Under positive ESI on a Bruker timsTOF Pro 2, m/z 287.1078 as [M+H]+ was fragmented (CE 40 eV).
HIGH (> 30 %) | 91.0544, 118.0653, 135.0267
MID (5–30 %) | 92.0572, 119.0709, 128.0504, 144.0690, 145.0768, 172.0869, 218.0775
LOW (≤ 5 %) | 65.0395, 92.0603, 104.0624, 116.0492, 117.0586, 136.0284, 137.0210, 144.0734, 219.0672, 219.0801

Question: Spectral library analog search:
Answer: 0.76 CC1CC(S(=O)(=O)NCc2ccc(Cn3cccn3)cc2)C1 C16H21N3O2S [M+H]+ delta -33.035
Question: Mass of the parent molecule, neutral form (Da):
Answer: 286.1001
Question: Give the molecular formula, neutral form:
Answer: C13H14N6S
Question: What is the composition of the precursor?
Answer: C13H15N6S+
Question: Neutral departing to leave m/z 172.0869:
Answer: C3H5N3S
Question: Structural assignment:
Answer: Cc1nsc(NCc2ccc(Cn3cncn3)cc2)n1
Question: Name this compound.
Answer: 3-methyl-N-({4-[(1H-1,2,4-triazol-1-yl)methyl]phenyl}methyl)-1,2,4-thiadiazol-5-amine
